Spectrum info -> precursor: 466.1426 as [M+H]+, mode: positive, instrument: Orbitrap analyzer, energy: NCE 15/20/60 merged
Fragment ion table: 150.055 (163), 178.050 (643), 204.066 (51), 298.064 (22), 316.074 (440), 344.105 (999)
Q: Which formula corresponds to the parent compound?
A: C26H24ClNO5
Q: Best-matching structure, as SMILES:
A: CCOC(=O)C1=C(C)NC2=C(C(=O)CC(c3ccc(Cl)cc3)C2)C1c1ccc2c(c1)OCO2
